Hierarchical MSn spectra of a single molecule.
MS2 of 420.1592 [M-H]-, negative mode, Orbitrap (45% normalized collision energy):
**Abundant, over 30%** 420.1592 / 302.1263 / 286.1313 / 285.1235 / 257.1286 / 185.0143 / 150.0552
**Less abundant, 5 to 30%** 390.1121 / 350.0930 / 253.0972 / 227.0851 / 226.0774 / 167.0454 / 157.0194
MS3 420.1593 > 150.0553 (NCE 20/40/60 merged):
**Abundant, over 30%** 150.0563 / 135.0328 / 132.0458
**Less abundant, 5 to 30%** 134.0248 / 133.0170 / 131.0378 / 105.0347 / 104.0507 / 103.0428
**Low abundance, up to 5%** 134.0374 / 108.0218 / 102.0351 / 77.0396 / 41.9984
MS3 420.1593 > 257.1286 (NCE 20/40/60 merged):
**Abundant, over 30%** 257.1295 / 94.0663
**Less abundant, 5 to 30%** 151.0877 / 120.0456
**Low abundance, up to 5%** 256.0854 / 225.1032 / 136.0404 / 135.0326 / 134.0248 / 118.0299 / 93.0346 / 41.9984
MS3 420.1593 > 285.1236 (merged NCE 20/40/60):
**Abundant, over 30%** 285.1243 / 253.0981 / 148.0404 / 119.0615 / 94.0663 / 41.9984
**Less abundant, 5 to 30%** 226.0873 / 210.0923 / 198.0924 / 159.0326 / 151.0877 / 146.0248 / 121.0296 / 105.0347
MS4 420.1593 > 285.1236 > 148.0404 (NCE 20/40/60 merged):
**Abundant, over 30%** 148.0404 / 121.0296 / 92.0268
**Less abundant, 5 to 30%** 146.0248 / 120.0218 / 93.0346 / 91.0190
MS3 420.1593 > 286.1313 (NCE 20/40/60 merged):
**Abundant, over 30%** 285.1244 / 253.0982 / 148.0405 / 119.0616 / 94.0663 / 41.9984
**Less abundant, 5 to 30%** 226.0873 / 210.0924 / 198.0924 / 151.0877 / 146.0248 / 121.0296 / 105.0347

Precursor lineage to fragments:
C20H26N3O5S- -(C12H18N2O3S)-> C8H8NO2-
C20H26N3O5S- -(C5H9NO3S)-> C15H17N2O2-
C20H26N3O5S- -(C4H9NO2S)-> C16H17N2O3- -(C8H11NO)-> C8H6NO2-
C20H26N3O5S- -(C4H8NO2S)-> C16H18N2O3-
1. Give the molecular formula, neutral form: C20H27N3O5S
2. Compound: N-[(2,5-DIMETHOXYPHENYL)METHYL]-3,5-DIMETHYL-4-(PYRROLIDINE-1-SULFONYL)-1H-PYRROLE-2-CARBOXAMIDE
3. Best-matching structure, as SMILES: COc1ccc(OC)c(CNC(=O)c2[nH]c(C)c(S(=O)(=O)N3CCCC3)c2C)c1
